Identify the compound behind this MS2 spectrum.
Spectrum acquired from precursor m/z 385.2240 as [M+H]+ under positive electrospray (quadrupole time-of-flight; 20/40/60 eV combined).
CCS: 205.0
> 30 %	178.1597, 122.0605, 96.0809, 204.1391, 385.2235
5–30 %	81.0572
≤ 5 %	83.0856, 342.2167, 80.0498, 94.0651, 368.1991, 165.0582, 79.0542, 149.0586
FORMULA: C21H28N4O3
SMILES: COc1ccc(NC(=O)c2cc(C)n(C3CCCCC3)c2C)cc1NC(N)=O
